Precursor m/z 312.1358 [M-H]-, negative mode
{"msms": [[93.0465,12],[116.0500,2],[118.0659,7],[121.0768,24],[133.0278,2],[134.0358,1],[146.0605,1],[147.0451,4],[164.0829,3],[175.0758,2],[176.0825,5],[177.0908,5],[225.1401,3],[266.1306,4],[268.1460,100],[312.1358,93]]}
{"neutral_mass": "313.1426", "formula": "C17H19N3O3", "fragments": "268.1460 C16H18N3O-; 266.1306 C16H16N3O-; 176.0825 C9H10N3O-; 147.0451 C9H7O2-; 121.0768 C7H9N2-; 118.0659 C8H8N-", "smiles": "CC(C)c1ncncc1C(=O)NC(Cc1ccccc1)C(=O)O", "name": "3-phenyl-2-{[4-(propan-2-yl)pyrimidin-5-yl]formamido}propanoic acid", "instrument": "Bruker timsTOF Pro 2", "collision_energy": "20/40/60 eV combined", "ccs": "174.2"}
